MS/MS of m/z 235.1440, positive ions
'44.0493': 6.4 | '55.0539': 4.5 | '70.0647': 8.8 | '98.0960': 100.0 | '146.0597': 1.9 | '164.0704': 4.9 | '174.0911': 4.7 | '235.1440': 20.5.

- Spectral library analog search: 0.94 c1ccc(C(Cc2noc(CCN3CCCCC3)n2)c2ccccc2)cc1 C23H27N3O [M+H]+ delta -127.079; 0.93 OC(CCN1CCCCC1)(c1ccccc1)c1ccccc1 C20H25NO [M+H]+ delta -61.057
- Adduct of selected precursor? [M+H]+
- Formula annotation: C13H18N2O2
- Can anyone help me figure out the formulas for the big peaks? 174.0911 C11H12NO+, 164.0704 C9H10NO2+, 98.0960 C6H12N+, 70.0647 C4H8N+, 55.0539 C4H7+, 44.0493 C2H6N+
- The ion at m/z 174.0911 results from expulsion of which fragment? C2H7NO
- RDBE: 6
- Canonical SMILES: CN1CCC(Nc2ccccc2C(=O)O)CC1
- Give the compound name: 2-[(1-methylpiperidin-4-yl)amino]benzoic acid
- MS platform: Orbitrap ID-X
- Collision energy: 30% (normalized)
